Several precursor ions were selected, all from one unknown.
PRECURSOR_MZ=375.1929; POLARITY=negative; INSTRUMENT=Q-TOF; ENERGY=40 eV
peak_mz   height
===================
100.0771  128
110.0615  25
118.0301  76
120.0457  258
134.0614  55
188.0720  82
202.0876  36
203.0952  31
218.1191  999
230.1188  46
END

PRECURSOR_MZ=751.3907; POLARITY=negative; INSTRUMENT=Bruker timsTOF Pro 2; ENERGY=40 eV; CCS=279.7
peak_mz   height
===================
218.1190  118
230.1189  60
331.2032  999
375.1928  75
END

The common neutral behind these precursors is 376.2002 from 375.1929 as [M-H]-; 376.1990 from 751.3907 as [2M-H]-.
{"formula": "C20H28N2O5", "fragments": "from the [2M-H]- precursor, 375.1928 C20H27N2O5-; 331.2032 C19H27N2O3-; 230.1189 C14H16NO2-; 218.1190 C13H16NO2-", "smiles": "COc1ccc(C(NC(=O)C2CCCN(C(=O)C(C)(C)C)C2)C(=O)O)cc1"}
